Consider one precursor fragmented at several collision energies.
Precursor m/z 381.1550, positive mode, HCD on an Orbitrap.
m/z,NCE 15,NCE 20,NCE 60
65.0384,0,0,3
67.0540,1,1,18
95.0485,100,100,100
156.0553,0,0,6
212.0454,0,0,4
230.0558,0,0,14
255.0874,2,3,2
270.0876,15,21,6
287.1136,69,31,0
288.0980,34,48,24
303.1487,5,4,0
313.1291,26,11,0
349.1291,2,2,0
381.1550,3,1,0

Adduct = [M+H]+
Formula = C20H20N4O4
Smiles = COCCn1c(=O)c2cc(C(=O)NC(C)c3ccco3)nn2c2ccccc21
Name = N-[1-(FURAN-2-YL)ETHYL]-5-(2-METHOXYETHYL)-4-OXO-4H,5H-PYRAZOLO[1,5-A]QUINOXALINE-2-CARBOXAMIDE
